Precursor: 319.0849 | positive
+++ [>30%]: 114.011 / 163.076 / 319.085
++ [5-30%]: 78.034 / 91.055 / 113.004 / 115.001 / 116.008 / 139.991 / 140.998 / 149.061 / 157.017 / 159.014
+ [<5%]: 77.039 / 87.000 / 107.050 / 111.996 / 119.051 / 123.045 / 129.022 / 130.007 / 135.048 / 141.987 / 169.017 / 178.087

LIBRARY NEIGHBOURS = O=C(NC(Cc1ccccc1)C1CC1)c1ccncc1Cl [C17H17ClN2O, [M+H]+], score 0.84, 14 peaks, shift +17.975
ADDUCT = [M+H]+
FORMULA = C16H15ClN2O3
DIAGNOSTIC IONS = 107.050 = hydroxybenzyl; 91.055 = benzyl/tropylium
SMILES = O=C(NCCc1ccc2c(c1)OCCO2)c1ccncc1Cl
INSTRUMENT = Bruker timsTOF Pro 2
COLLISION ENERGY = stepped 20/40/60 eV
CCS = 176.1
